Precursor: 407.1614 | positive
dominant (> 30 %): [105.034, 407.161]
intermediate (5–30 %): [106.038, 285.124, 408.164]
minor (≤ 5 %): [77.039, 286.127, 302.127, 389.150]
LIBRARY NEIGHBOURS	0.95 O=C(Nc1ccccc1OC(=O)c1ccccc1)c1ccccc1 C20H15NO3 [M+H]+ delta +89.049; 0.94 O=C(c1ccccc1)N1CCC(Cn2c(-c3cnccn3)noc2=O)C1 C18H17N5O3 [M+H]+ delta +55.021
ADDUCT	[M+H]+
CANDIDATE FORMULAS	C23H22N2O5 (+3.1 ppm), C26H24F2S (-6.3 ppm), C13H24Cl2N10O (+7.3 ppm), C17H33Cl2FO3S (+7.3 ppm), C16H33F2O3PS2 (-8.8 ppm); 159 CHNOPSFCl formulas within 10 ppm
FORMULA	C23H22N2O5
SMILES	COc1cc(NC(=O)c2ccccc2)c(OC)cc1NC(=O)COc1ccccc1
INSTRUMENT	Bruker timsTOF Pro 2
COLLISION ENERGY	20 eV
CCS	206.8
